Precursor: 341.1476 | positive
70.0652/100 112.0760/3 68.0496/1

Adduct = [M+H]+
Neutral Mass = 340.1399
Candidate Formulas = C17H19F3N2O2 (+1.4 ppm), C11H21FN4O7 (+2.6 ppm), C11H22ClFN6O3 (-6.7 ppm); 63 CHNOPSFCl formulas within 10 ppm
Formula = C17H19F3N2O2
Precursor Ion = C17H20F3N2O2+
Fragments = 70.0652 C4H8N+
Groups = amide, benzene ring, pyrrolidine, trifluoromethyl
Smiles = CC(=O)N1CCCC1C(=O)NC1(c2ccc(C(F)(F)F)cc2)CC1
Instrument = Bruker timsTOF Pro 2
Collision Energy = 60 eV
Ccs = 179.9
